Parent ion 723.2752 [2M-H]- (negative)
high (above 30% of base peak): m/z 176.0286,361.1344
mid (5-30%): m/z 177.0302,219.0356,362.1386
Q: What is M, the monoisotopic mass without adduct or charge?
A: 362.1413
Q: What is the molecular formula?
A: C17H22N4O3S
Q: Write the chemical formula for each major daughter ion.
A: 219.0356 C9H7N4OS-; 176.0286 C8H6N3S-
Q: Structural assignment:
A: CCC(CC)(CC(=O)OC)NC(=O)Nc1nc(-c2ccccc2)ns1
Q: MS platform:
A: Bruker timsTOF Pro 2
Q: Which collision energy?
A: 40 eV
Q: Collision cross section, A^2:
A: 254.9
